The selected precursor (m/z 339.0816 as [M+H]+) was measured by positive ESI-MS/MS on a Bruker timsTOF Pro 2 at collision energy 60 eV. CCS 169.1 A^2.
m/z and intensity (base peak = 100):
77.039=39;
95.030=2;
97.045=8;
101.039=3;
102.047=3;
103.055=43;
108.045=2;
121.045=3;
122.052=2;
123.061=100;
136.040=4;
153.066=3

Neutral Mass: 338.0737
Precursor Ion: C15H16FN2O4S+
Fragments: 153.066 C7H9N2O2+; 123.061 C8H8F+; 103.055 C8H7+; 102.047 C8H6+; 97.045 C6H6F+; 77.039 C6H5+
Diagnostic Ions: 77.039 = phenyl
Formula: C15H15FN2O4S
Rdbe: 9
Groups: ester, methoxy, aniline nitrogen, sulfonamide, benzene ring, pyridine, aryl fluoride
Smiles: COC(=O)c1ccnc(NS(=O)(=O)Cc2ccc(C)c(F)c2)c1
